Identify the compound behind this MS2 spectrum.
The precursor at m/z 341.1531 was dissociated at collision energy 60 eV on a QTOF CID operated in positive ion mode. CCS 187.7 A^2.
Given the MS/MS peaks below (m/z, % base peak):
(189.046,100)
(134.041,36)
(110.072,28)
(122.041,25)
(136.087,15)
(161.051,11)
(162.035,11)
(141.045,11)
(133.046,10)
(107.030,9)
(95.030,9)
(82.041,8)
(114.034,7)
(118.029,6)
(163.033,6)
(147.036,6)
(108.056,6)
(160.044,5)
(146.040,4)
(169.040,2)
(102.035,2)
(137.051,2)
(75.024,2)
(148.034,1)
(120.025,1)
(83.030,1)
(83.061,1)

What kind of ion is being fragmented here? [M+H]+
What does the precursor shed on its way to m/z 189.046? C7H12N4
Write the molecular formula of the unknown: C17H17FN6O
How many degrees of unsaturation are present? 12
Functional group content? amide; benzene ring; pyrazole; aryl fluoride
Identify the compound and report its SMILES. CC(NC(=O)c1cnn(-c2ccccc2F)c1)c1nnc2n1CCC2
